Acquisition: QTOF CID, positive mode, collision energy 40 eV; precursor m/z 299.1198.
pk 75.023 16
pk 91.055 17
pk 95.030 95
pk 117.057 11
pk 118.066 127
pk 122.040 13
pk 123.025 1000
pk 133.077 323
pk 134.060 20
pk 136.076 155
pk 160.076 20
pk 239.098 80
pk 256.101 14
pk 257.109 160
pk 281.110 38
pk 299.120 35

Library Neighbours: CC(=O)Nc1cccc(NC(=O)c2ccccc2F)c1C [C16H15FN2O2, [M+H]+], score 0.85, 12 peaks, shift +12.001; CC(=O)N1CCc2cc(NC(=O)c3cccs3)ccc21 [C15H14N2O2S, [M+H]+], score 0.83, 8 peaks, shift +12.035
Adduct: [M+H]+
Neutral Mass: 298.1118
Formula: C17H15FN2O2
Neutral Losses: H2O (water) to 281.110, C2H2O (ketene) to 257.109
Smiles: CC(=O)N1CCc2cc(NC(=O)c3ccccc3F)ccc21
